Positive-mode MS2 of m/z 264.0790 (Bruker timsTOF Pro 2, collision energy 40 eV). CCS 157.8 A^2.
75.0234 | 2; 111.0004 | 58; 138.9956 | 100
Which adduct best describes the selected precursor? [M+H-NH3]+
Formula: C14H17ClN2O2
Which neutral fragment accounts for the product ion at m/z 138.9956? C7H11NO
RDB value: 7
Structure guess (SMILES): NC(=O)CN(C(=O)c1cccc(Cl)c1)C1CCCC1
